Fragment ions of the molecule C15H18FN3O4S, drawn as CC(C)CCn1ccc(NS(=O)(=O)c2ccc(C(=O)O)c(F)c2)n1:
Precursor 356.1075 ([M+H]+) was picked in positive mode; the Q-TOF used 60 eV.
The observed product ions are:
# ProductMz I(rel) Ion
79.0290 4 C4H3N2+
82.0405 5 C3H4N3+
83.0480 44
96.0560 100 C4H6N3+
122.0398 3
129.0461 3
139.0200 5 C7H4FO2+
149.0515 12
153.1269 3
156.0550 4
186.9861 3 C7H4FO3S+
193.0411 5
CCS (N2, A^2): 185.1
